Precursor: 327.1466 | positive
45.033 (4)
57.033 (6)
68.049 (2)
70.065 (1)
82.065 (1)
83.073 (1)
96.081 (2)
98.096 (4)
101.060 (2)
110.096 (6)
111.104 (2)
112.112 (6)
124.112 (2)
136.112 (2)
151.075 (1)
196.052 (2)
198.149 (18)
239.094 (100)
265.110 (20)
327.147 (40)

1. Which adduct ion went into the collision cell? [M+H]+
2. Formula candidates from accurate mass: C16H23ClN2O3 (-1.2 ppm), C10H24ClN6O2P (+1.9 ppm), C16H26Cl2F2 (+4.2 ppm), C13H24ClFN2O4 (-4.7 ppm), C9H19F5N4O3 (+4.9 ppm); 21 CHNOPSFCl formulas within 5 ppm
3. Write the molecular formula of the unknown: C16H23ClN2O3
4. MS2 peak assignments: 265.110 C14H18ClN2O+; 239.094 C12H16ClN2O+; 198.149 C11H20NO2+; 110.096 C7H12N+; 57.033 C3H5O+
5. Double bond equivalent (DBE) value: 6
6. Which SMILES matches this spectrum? Clc1cnccc1OCC1CCN(CC2COCCO2)CC1
7. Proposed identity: 3-chloro-4-({1-[(1,4-dioxan-2-yl)methyl]piperidin-4-yl}methoxy)pyridine
8. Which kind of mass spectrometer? Orbitrap ID-X
9. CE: 45% (normalized)
